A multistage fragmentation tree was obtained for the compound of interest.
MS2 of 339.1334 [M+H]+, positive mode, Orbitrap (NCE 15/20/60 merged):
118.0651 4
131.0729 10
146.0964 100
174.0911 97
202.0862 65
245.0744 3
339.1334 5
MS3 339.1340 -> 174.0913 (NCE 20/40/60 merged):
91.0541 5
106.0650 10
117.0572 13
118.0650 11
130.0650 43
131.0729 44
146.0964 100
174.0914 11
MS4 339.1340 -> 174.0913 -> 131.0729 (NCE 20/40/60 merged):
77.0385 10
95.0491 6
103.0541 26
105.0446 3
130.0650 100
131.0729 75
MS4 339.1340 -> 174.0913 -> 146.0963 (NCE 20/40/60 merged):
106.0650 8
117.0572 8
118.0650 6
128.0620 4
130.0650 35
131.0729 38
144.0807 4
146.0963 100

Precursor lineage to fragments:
C19H19N2O4+ -(C8H7NO3)-> C11H12NO+ -(C2H3O)-> C9H9N+
C19H19N2O4+ -(C8H7NO3)-> C11H12NO+ -(CO)-> C10H12N+
1. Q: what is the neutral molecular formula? C19H18N2O4
2. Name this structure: N-(2H-1,3-BENZODIOXOL-5-YL)-2-(3,3-DIMETHYL-2-OXO-2,3-DIHYDRO-1H-INDOL-1-YL)ACETAMIDE
3. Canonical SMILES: CC1(C)C(=O)N(CC(=O)Nc2ccc3c(c2)OCO3)c2ccccc21
